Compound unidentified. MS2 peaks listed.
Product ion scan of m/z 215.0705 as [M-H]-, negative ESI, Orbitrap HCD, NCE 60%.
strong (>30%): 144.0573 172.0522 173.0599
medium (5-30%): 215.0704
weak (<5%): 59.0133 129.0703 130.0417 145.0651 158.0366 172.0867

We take [M-H]-, so the intact neutral weighs 215.0705 + 1.0073 = 216.0778 Da.
5 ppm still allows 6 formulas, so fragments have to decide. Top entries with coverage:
C7H13N4O2P +0.8 ppm, 99%
C6H9FN6O2 +3.1 ppm, 100%
C13H12O3 -4.0 ppm, 100%
Fragment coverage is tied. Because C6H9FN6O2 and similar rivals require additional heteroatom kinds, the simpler C13H12O3 is chosen (-4.0 ppm; RDBE 8).
Which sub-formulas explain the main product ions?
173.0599 C11H9O2-, loss of C2H2O
172.0522 C11H8O2-, loss of C2H3O
158.0366 C10H6O2-, loss of C3H5O
144.0573 C10H8O-, loss of C3H3O2
Fragment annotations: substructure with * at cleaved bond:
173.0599 *c1c(C)cc2cccc(O)c2c1O
172.0522 *c1c(C)cc2cccc(O)c2c1O
158.0366 *c1cc2cccc(O)c2c(O)c1*
Which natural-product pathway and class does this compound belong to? Polyketides; Naphthalenes
The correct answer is Nepodin, C13H12O3, SMILES CC(=O)c1c(C)cc2cccc(O)c2c1O.
